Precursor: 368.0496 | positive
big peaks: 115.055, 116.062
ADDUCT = [M+H]+
FORMULA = C16H18BrNO4
PRECURSOR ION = C16H19BrNO4+
RDBE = 8
SMILES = O=C(O)CC1CN(C(=O)C2(c3ccc(Br)cc3)CC2)CCO1
INSTRUMENT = Bruker timsTOF Pro 2
COLLISION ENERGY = 60 eV
CCS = 174.8
